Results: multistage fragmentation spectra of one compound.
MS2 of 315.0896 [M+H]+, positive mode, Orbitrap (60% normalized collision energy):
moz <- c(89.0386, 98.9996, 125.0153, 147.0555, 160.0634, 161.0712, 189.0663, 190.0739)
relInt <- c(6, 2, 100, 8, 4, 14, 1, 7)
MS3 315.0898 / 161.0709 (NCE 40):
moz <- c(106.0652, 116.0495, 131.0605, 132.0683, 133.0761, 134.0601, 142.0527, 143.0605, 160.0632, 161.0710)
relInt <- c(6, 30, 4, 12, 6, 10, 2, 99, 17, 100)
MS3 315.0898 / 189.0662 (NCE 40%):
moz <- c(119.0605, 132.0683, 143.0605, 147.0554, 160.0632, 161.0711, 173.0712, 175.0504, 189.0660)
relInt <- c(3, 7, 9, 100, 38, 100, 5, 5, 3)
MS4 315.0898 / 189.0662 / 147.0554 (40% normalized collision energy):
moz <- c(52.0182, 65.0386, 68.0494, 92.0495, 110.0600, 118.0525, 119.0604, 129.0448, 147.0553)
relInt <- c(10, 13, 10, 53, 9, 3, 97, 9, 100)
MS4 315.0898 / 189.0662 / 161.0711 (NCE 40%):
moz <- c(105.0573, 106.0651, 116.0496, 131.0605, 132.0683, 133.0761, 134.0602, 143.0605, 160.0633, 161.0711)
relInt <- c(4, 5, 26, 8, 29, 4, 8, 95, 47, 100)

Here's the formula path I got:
C17H16ClN2O2+, minus C8H7ClO gives C9H9N2O+
C17H16ClN2O2+, minus C7H7Cl gives C10H9N2O2+, minus C2H2O gives C8H7N2O+
C17H16ClN2O2+, minus C7H7Cl gives C10H9N2O2+, minus CO gives C9H9N2O+
1. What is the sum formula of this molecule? C17H15ClN2O2
2. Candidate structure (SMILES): COc1cc(N)c2nc(OCc3cccc(Cl)c3)ccc2c1
